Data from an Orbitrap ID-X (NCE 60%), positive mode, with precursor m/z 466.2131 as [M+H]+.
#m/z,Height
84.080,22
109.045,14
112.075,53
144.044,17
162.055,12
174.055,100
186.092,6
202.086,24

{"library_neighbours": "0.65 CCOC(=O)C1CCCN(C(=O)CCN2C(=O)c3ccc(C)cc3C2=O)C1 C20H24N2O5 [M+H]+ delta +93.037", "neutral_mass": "465.2064", "formula": "C26H28FN3O4", "rdbe": "14", "groups": "amide, imide, benzene ring, piperidine, aryl fluoride", "smiles": "C(CCC(=O)N1CCC(C(=O)NCc2ccc(F)cc2)CC1)N1C(=O)c2ccc(C)cc2C1=O"}
